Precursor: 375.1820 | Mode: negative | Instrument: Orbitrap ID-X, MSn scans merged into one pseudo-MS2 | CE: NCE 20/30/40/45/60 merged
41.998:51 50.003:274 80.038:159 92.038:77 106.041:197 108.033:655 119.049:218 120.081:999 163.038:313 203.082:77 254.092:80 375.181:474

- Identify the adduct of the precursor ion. [M-H]-
- State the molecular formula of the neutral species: C22H24N4O2
- Assign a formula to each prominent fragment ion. 254.092 C14H12N3O2-, 203.082 C11H11N2O2-, 163.038 C7H5N3O2-, 120.081 C8H10N-, 119.049 C6H5N3-, 108.033 C5H4N2O-, 106.041 C5H4N3-, 80.038 C4H4N2-
- Any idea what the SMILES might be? c1ccc(C)c(NC(=O)CNC(=O)c2cnn(Cc3ccccc3)c2C)c1C
